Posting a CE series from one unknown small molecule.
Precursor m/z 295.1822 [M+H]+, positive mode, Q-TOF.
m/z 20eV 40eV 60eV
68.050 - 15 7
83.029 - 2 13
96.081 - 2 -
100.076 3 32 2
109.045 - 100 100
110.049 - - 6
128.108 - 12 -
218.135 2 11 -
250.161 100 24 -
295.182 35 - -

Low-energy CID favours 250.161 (C15H21FNO+), whereas high-energy CID favours 109.045 (C7H6F+).
1. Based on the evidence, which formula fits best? C16H23FN2O2
2. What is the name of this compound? (2S,4S)-1-[4-(3-fluorophenyl)butan-2-yl]-4-methoxypyrrolidine-2-carboxamide
3. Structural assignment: N1(C(C)CCc2cccc(F)c2)CC(OC)CC1C(N)=O
